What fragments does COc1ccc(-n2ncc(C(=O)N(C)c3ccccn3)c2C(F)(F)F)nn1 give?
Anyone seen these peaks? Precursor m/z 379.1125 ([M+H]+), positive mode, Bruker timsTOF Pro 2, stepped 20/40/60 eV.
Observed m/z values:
large [>30%]: 271.045 [C10H6F3N4O2+],284.077 [C11H9F3N5O+],379.114 [C16H14F3N6O2+]
medium [5-30%]: 78.034 [C5H4N+],109.040 [C5H5N2O+],135.056,176.044,223.044,251.039 [C10H5F2N4O2+],359.108 [C16H13F2N6O2+]
small [<5%]: 198.029,200.020,204.039,213.052,226.023 [C9H3F3N3O+],243.050 [C9H6F3N4O+]
